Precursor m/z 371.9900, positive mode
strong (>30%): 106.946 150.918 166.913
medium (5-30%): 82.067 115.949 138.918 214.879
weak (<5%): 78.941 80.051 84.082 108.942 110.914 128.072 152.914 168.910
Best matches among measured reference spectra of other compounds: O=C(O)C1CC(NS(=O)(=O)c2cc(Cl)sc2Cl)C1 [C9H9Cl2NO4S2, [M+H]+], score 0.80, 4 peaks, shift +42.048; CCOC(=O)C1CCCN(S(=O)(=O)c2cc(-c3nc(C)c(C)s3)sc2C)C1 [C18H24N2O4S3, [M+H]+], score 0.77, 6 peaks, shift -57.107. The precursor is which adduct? [M+H]+. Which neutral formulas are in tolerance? C16H6NO8P (-1.0 ppm), C9H7ClF5NO7 (-1.1 ppm), C9H9ClF2N5O3PS (+1.9 ppm), C12H15Cl2NO4S2 (+2.1 ppm), C14H6ClF3N3O2P (-3.0 ppm); 142 CHNOPSFCl formulas within 10 ppm. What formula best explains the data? C12H15Cl2NO4S2. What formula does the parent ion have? C12H16Cl2NO4S2+. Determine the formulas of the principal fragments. 214.879 C4HCl2O2S2+, 150.918 C4HCl2S+, 82.067 C5H8N+. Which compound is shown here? ethyl 1-[(2,5-dichlorothiophen-3-yl)sulfonyl]piperidine-4-carboxylate. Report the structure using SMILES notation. CCOC(=O)C1CCN(S(=O)(=O)c2cc(Cl)sc2Cl)CC1. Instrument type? Bruker timsTOF Pro 2. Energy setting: 60 eV. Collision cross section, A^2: 173.1.
